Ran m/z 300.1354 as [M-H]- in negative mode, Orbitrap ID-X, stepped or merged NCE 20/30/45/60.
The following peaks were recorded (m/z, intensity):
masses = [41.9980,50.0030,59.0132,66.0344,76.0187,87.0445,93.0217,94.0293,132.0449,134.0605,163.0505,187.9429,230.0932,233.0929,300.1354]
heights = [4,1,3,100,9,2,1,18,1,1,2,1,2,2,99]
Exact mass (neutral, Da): 301.1426. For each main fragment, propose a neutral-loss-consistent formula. 94.0293 C5H4NO-; 76.0187 C5H2N-; 66.0344 C4H4N-; 41.9980 CNO-. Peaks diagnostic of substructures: 41.9980 = cyanate. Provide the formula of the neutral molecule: C16H19N3O3. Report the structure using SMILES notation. O=C(NCCn1cccc1)c1ccc(OC2CCOC2)nc1.
